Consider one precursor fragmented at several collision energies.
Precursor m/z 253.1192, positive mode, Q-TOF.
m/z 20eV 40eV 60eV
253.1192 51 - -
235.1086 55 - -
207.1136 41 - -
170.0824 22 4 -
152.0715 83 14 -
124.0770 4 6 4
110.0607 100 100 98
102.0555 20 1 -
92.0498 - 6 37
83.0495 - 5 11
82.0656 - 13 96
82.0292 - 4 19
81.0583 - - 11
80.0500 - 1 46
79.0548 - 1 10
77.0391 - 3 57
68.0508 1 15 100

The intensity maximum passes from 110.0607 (C6H8NO+) at low energy to 68.0508 (C4H6N+) at high energy.
adduct	[M+H]+
formula	C12H16N2O4
smiles	Cc1noc(C)c1CCC(=O)NC1(C(=O)O)CC1
